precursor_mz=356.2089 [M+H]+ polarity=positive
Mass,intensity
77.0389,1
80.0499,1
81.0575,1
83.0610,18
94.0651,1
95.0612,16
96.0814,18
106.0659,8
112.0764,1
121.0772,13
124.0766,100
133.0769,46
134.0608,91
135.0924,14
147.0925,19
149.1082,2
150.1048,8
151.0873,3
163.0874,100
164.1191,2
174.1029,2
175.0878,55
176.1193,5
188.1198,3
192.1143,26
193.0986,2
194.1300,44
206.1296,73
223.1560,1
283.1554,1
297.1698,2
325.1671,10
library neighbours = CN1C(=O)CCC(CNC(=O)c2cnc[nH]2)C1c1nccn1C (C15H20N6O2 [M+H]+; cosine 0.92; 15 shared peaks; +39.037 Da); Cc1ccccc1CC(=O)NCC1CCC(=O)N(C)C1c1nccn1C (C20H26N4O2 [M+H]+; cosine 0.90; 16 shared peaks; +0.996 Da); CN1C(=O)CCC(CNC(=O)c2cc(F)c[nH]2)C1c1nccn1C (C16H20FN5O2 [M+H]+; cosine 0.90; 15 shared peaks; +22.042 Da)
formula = C19H25N5O2
smiles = Cc1ccc(CC(=O)NCC2CCC(=O)N(C)C2c2nccn2C)cn1
instrument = Bruker timsTOF Pro 2
collision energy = 40 eV
ccs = 183.6
